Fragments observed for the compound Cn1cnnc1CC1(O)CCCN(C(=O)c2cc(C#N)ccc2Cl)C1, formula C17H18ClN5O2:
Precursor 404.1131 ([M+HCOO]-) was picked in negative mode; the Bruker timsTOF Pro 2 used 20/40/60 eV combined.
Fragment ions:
{"mz": [81.033, 169.041, 225.067, 261.045, 322.133, 358.111, 404.114], "intensity": [3, 45, 100, 5, 35, 3, 31], "assignment": ["", "C10H5N2O-", "C13H9N2O2-", "C13H10ClN2O2-", "C17H16N5O2-", "C17H17ClN5O2-", ""]}
CCS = 185.7
